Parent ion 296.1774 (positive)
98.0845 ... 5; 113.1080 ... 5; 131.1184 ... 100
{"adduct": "[M+H]+", "candidate_formulas": "C16H26NO2P (0.0 ppm), C15H22FN3O2 (+1.8 ppm), C10H23ClFN7 (+4.7 ppm), C12H26FN3O2S (-9.7 ppm); 13 CHNOPSFCl formulas within 10 ppm", "formula": "C15H22FN3O2", "fragments": "131.1184 C6H15N2O+; 113.1080 C6H13N2+; 98.0845 C5H10N2+", "groups": "alcohol, tertiary amine, urea, benzene ring, piperazine, aryl fluoride", "smiles": "CN1CCN(C(=O)NCCc2ccc(F)cc2)CC1CO", "instrument": "Bruker timsTOF Pro 2", "collision_energy": "stepped 20/40/60 eV", "ccs": "162.1"}
